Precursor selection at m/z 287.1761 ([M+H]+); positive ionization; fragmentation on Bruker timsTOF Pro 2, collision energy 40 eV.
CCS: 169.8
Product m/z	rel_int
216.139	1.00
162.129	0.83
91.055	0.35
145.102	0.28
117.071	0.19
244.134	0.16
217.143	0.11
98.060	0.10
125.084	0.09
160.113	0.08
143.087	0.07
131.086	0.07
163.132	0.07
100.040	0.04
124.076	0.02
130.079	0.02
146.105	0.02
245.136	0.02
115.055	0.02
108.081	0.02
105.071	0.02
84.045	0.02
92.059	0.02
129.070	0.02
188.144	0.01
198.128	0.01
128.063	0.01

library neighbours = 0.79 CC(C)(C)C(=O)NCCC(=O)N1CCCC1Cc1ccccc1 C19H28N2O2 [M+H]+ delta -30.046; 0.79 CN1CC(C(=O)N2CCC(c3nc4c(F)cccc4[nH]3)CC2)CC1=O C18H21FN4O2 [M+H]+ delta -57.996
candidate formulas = C17H22N2O2 (+2.4 ppm), C7H23FN8OS (-4.0 ppm), C14H26N2O2S (-9.3 ppm); 16 CHNOPSFCl formulas within 10 ppm
formula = C17H22N2O2
precursor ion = C17H23N2O2+
smiles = O=C(C1CC(=O)N(C)C1)N1CCC(Cc2ccccc2)C1
name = 4-(3-benzylpyrrolidine-1-carbonyl)-1-methylpyrrolidin-2-one
